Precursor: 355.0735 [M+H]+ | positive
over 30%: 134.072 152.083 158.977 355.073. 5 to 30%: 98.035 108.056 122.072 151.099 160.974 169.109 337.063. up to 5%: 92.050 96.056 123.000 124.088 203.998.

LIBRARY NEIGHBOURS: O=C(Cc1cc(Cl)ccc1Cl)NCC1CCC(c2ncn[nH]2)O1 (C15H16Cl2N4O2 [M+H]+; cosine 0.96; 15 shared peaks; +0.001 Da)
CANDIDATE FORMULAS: C15H16Cl2N4O2 (+3.4 ppm), C14H20Cl2O6 (+7.1 ppm), C15H12F6O3 (-8.0 ppm); 140 CHNOPSFCl formulas within 10 ppm
FORMULA: C15H16Cl2N4O2
FRAGMENTS: 337.063 C15H15Cl2N4O+; 169.109 C7H13N4O+; 158.977 C7H5Cl2+; 134.072 C7H8N3+; 124.088 C6H10N3+; 122.072 C6H8N3+; 108.056 C5H6N3+; 98.035 C3H4N3O+
SMILES: O=C(Cc1c(Cl)cccc1Cl)NCC1CCC(c2ncn[nH]2)O1
NAME: 2-(2,6-dichlorophenyl)-N-{[(2R,5S)-5-(1H-1,2,4-triazol-5-yl)oxolan-2-yl]methyl}acetamide
INSTRUMENT: Bruker timsTOF Pro 2
COLLISION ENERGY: 20/40/60 eV combined
CCS: 178.0
